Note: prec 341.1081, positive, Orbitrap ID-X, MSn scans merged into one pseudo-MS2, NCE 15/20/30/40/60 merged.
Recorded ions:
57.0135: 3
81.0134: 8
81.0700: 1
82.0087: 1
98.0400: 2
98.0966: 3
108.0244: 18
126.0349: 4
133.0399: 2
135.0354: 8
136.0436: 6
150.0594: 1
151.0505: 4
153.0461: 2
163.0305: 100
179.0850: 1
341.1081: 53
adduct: [M+H]+
candidate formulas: C12H11F3N8O (+0.1 ppm), C14H17FN4O3S (+0.8 ppm), C14H15ClF2N6 (-1.9 ppm); 43 CHNOPSFCl formulas within 5 ppm
formula: C14H17FN4O3S
rdbe: 8
smiles: C(C1CCCN(C(=O)c2cc3nc[nH]c3cc2F)C1)S(N)(=O)=O
